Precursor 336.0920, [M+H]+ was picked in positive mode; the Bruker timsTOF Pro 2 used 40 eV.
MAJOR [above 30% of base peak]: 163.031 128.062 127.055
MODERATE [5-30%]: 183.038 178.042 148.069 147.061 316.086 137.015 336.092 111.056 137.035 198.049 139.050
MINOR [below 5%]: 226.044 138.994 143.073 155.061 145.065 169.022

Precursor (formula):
C16H16ClFN3O2+
Which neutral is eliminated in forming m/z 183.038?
C6H7N3O2
Deduce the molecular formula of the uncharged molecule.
C16H15ClFN3O2
Structure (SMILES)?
Cn1nc(C(=O)N2CCC(F)(c3cccc(Cl)c3)C2)ccc1=O
